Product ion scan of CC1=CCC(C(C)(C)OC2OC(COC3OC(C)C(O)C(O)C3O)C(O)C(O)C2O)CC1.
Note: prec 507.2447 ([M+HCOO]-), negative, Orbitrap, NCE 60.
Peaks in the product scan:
strong (>30%): 113.024 [C5H5O3-] 101.024 [C4H5O3-] 85.029 [C4H5O2-] 73.029 [C3H5O2-] 71.013 [C3H3O2-] 59.013 [C2H3O2-] 44.998 [CHO2-]
medium (5-30%): 83.014 [C4H3O2-]
